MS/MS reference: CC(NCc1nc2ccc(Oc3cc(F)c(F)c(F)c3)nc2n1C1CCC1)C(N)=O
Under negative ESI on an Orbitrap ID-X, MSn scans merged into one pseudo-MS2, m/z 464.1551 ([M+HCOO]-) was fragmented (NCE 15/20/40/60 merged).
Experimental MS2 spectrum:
strong (>30%): 44.998 144.057
medium (5-30%): 199.991 218.002 374.033 390.028 398.012 418.023 418.149 436.034
weak (<5%): 72.045
